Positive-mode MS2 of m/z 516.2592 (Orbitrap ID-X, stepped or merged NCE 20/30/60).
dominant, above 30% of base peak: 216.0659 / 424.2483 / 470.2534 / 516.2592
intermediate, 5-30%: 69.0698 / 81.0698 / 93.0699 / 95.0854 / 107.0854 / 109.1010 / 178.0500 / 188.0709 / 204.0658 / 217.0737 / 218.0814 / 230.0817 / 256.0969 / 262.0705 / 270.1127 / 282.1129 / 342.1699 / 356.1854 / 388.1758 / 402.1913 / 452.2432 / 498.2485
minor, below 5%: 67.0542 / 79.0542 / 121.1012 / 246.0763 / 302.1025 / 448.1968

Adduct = [M+H]+
Neutral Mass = 515.2519
Precursor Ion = C28H38NO8+
Fragments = 470.2534 C27H36NO6+, 424.2483 C26H34NO4+, 402.1913 C22H28NO6+, 218.0814 C12H12NO3+, 216.0659 C12H10NO3+, 188.0709 C11H10NO2+, 178.0500 C9H8NO3+, 69.0698 C5H9+
Neutral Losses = CH2O2 (formic acid (or H2O + CO)) to 470.2534
Diagnostic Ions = 69.0698 = prenyl cation
Formula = C28H37NO8
Rdbe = 11
Class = Amino acids, peptides, and analogues
Groups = carboxylic acid; lactam; phenol; alcohol; benzene ring; prenyl
Smiles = CC(C)=CCCC(C)=CCCC1(C)Oc2c(c(O)cc3c2CN(C(CCC(=O)O)C(=O)O)C3=O)CC1O
